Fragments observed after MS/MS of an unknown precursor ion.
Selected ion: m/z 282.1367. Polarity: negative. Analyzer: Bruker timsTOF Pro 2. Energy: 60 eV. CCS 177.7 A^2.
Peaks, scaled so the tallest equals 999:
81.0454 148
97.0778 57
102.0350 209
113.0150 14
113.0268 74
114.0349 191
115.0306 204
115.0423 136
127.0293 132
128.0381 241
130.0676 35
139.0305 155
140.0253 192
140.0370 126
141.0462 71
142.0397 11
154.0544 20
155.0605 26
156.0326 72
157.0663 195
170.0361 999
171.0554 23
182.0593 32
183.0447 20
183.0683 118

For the [M-H]- case the neutral comes to 282.1367 + 1.0073 = 283.1440 Da.
Q: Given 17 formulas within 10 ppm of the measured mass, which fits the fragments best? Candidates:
C12H18FN5O2 -1.7 ppm, 52%
C15H17N5O +2.4 ppm, 100%
C13H22N3O2P -3.5 ppm, 52%
C10H17F4N5 +7.0 ppm, 54%
Best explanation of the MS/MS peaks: C15H17N5O (+2.4 ppm, RDBE 10).
Product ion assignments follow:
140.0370 C9H4N2-, loss of C6H12N3O
140.0253 C8H2N3-, loss of C7H14N2O
139.0305 C9H3N2-, loss of C6H13N3O
128.0381 C8H4N2-, loss of C7H12N3O
127.0293 C8H3N2-, loss of C7H13N3O
115.0306 C7H3N2-, loss of C8H13N3O
81.0454 C4H5N2-, loss of C11H11N3O
Result: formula C15H17N5O, SMILES Cc1nnc(-c2ccc(-c3nc(C(C)(C)C)no3)cc2)[nH]1
